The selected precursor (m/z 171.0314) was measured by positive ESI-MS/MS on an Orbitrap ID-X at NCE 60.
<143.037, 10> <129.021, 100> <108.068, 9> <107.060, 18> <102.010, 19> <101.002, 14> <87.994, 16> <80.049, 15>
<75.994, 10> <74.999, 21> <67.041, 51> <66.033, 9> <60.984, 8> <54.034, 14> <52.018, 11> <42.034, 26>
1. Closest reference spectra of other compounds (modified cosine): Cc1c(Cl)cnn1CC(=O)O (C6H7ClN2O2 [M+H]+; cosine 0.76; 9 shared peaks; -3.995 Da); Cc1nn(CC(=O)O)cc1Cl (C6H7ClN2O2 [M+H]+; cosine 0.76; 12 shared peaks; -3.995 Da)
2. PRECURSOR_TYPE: [M+H-H2O]+
3. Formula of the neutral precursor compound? C7H9ClN2O2
4. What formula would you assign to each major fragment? 143.037 C6H8ClN2+, 129.021 C5H6ClN2+, 108.068 C6H8N2+, 107.060 C6H7N2+, 80.049 C5H6N+, 66.033 C4H4N+
5. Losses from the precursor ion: CO (carbon monoxide) to 143.037
6. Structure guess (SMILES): C(=O)(O)CCc1nn(C)cc1Cl
